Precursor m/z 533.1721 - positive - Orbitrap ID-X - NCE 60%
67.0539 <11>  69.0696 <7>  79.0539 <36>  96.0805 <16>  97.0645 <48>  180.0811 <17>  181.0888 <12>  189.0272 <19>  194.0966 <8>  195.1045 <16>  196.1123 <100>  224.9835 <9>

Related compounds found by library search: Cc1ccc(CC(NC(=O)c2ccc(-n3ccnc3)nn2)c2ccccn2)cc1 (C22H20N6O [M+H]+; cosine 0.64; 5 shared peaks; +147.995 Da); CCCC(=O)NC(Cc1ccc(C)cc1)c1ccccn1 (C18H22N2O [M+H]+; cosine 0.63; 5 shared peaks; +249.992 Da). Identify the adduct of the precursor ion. [M+H]+. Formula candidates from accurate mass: C27H27F3N2O4S (+0.9 ppm), C19H23F3N8O7 (+1.2 ppm), C16H29F5N4O8S (+4.1 ppm), C18H35ClFN6O3PS2 (+4.9 ppm); 280 CHNOPSFCl formulas within 5 ppm. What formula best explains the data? C27H27F3N2O4S. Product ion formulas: 196.1123 C14H14N+, 180.0811 C13H10N+, 97.0645 C6H9O+, 96.0805 C6H10N+, 79.0539 C6H7+. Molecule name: SMAP-2. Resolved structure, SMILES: O=S(=O)(NC1CCCC(N2c3ccccc3CCc3ccccc32)C1O)c1ccc(OC(F)(F)F)cc1.
